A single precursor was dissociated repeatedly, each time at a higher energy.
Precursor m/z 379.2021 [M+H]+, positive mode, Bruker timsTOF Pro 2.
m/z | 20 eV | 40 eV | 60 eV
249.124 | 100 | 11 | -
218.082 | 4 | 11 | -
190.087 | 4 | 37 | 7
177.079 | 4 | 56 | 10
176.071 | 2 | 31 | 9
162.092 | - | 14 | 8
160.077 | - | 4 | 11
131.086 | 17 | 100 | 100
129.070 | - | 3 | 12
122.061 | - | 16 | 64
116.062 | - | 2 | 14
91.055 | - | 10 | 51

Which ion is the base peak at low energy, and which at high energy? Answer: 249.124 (C13H17N2O3+) and 131.086 (C10H11+), respectively.
FORMULA: C23H26N2O3
SMILES: CN(C(=O)COc1ccc(N2CCCC2=O)cc1)C1CCCc2ccccc21
